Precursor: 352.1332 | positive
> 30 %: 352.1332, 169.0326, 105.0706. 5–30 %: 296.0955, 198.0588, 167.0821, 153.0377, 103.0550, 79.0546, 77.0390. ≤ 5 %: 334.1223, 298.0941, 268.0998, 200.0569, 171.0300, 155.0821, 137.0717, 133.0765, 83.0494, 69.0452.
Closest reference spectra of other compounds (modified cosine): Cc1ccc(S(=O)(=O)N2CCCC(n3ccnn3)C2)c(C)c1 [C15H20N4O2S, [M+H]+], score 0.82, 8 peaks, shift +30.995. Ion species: [M+H]+. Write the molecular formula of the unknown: C16H21N3O4S. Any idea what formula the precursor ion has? C16H22N3O4S+. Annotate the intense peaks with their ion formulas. 198.0588 C9H12NO2S+; 169.0326 C8H9O2S+; 105.0706 C8H9+; 103.0550 C8H7+; 77.0390 C6H5+. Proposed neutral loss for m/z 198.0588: C7H10N2O2. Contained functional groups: sulfonamide, benzene ring. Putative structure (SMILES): O=S(=O)(NCC1CCOC1c1nc(C)no1)c1ccc(C)c(C)c1. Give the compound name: 3,4-dimethyl-N-{[(2S,3S)-2-(3-methyl-1,2,4-oxadiazol-5-yl)oxolan-3-yl]methyl}benzene-1-sulfonamide. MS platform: Bruker timsTOF Pro 2. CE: stepped 20/40/60 eV. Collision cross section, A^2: 177.8.
